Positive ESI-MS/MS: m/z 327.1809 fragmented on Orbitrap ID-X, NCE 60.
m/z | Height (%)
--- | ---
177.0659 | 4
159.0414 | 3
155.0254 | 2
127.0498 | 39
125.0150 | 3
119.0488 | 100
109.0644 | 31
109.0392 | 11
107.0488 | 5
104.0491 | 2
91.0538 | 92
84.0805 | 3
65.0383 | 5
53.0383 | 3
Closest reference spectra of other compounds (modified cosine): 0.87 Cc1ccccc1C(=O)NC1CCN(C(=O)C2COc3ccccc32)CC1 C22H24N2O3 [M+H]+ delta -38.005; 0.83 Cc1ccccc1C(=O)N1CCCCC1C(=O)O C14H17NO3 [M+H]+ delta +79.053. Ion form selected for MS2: [M+H]+. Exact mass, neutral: 326.1743. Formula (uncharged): C18H22N4O2. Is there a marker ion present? 84.0805 = tetrahydropyridinium (piperidine type). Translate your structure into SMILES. C(=O)(NC1CCN(C(=O)c2cc(C)[nH]n2)CC1)c1ccccc1C.
